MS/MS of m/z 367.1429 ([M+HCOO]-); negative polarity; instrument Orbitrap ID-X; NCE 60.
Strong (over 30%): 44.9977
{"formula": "C17H23ClN2O2", "smiles": "c1cc(C(CC)NC(=O)N2C3CCC2C(CO)C3)ccc1Cl"}
